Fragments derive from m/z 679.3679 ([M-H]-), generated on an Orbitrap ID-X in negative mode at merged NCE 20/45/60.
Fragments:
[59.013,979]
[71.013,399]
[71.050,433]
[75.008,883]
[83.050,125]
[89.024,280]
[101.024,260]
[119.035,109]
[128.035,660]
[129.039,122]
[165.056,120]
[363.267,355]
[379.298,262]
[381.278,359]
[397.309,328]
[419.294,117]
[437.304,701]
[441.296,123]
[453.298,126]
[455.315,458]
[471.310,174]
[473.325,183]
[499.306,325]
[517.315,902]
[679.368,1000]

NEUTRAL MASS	680.3772
PRECURSOR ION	C36H55O12-
FRAGMENTS	517.315 C30H45O7-, 455.315 C29H43O4-, 437.304 C29H41O3-, 75.008 C2H3O3-, 59.013 C2H3O2-
NEUTRAL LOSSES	C6H10O5 (an anhydrohexose) to 517.315
DIAGNOSTIC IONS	59.013 = acetate or sugar cross-ring ion
FORMULA	C36H56O12
RDBE	9
CLASS	Terpene glycosides
NP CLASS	Terpenoids / Triterpenoids
GROUPS	carboxylic acid; ester; alcohol; glycoside
NAME	Suavissimoside R1
SMILES	CC1CCC2(C(=O)OC3OC(CO)C(O)C(O)C3O)CCC3(C)C(=CCC4C5(C)CC(O)C(O)C(C)(C(=O)O)C5CCC43C)C2C1(C)O
REPORTED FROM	Rubus rigidus, Rubus ellipticus, among others
